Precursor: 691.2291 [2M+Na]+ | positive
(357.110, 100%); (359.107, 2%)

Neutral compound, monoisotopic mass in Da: 334.1197. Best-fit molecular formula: C16H19ClN4O2. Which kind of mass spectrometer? Bruker timsTOF Pro 2. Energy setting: 20 eV. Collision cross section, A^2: 268.0.
